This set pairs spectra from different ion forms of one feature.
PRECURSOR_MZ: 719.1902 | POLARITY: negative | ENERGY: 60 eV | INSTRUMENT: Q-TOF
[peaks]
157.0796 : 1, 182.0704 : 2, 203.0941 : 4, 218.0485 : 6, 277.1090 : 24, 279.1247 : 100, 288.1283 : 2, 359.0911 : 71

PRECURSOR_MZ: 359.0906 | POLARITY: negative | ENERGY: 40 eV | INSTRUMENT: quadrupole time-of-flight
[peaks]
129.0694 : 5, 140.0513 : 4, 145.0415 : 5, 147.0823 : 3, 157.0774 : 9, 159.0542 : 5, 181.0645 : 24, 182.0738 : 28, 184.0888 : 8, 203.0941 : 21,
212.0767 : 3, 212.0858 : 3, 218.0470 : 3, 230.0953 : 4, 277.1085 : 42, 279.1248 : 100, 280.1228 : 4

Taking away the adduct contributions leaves 360.0987 from 719.1902 as [2M-H]-; 360.0979 from 359.0906 as [M-H]-.
1. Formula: C17H17ClN4O3
2. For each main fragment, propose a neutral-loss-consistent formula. from the [M-H]- precursor, 279.1248 C16H15N4O-; 277.1085 C16H13N4O-; 203.0941 C10H11N4O-; 184.0888 C11H10N3-
3. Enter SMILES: O=C(O)C1CCCN1C(=O)c1nc(C2CC2)n(-c2ccccc2Cl)n1
4. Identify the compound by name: (2R)-1-[1-(2-chlorophenyl)-5-cyclopropyl-1H-1,2,4-triazole-3-carbonyl]pyrrolidine-2-carboxylic acid
